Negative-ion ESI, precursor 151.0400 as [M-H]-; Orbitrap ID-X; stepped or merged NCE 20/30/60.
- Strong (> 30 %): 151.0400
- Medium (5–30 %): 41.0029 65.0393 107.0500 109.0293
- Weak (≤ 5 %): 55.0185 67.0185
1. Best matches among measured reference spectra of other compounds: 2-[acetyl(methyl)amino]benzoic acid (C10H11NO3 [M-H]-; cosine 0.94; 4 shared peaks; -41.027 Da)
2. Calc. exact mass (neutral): 152.0473
3. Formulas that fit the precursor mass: C8H8O3 (-0.4 ppm), C6H10F2S (+1.0 ppm)
4. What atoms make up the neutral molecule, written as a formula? C8H8O3
5. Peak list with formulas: 109.0293 C6H5O2-, 107.0500 C7H7O-, 65.0393 C5H5-, 41.0029 C2HO-
6. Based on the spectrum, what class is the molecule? Carbonyl compounds
7. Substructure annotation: ketone; phenol; benzene ring
8. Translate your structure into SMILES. CC(=O)c1cc(O)cc(O)c1
9. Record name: 3',5'-Dihydroxyacetophenone
